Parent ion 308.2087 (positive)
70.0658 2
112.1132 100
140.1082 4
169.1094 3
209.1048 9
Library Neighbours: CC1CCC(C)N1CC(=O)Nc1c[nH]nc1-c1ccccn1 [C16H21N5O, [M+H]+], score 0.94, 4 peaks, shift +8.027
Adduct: [M+H]+
Formula: C15H25N5O2
Precursor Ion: C15H26N5O2+
Rdbe: 6
Smiles: CC1CCN(CC(=O)N2CCOC(c3nncn3C)C2)CC1
Instrument: Bruker timsTOF Pro 2
Collision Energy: 40 eV
Ccs: 167.1
